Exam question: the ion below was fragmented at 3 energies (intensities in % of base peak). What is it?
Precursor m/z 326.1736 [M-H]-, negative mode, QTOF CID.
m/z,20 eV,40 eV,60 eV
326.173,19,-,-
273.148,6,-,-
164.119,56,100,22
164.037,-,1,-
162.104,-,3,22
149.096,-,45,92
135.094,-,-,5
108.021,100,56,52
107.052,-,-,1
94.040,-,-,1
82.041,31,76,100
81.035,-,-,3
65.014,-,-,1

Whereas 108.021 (C4H2N3O-) is the most intense fragment under gentle conditions, 82.041 (C3H4N3-) prevails under harsh ones.
1. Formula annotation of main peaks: 164.119 C9H14N3-, 162.104 C9H12N3-, 108.021 C4H2N3O-, 82.041 C3H4N3-
2. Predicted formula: C16H21N7O
3. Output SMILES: Cn1nc(C2CCCC2)cc1NC(=O)Nc1ccn(CCC#N)n1
